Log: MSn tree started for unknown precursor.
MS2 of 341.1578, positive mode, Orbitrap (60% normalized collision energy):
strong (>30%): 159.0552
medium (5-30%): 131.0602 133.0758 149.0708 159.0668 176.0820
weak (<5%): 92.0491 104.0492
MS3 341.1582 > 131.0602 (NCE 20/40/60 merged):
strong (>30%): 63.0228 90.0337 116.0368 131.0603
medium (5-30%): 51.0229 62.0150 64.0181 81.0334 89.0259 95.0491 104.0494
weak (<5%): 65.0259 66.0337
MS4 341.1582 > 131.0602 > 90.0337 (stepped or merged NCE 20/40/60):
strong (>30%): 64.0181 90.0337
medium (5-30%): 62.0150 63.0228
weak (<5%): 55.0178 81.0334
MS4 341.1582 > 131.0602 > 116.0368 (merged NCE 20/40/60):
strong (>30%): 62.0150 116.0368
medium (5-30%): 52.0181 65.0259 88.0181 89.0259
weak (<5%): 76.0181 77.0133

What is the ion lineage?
C16H20F3N4O+ -(C8H13F3N2O)-> C8H7N2+ -(C2H3N)-> C6H4N+
C16H20F3N4O+ -(C8H13F3N2O)-> C8H7N2+ -(CH3)-> C7H4N2+
ADDUCT: [M+H]+
FORMULA: C16H19F3N4O
SMILES: Cn1cnc2cc(C(=O)NC3CCN(CC(F)(F)F)CC3)ccc21
